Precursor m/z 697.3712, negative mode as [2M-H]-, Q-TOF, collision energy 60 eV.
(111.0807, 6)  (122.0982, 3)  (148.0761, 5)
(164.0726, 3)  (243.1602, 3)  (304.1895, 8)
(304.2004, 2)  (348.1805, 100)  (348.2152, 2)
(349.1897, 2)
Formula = C19H27NO5
Fragments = 348.1805 C19H26NO5-, 148.0761 C9H10NO-, 111.0807 C7H11O-
Groups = carboxylic acid; methoxy; tertiary amine; benzene ring; morpholine
Smiles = COc1ccc(C(=O)O)cc1CN1CCOCC1CC1CCOCC1
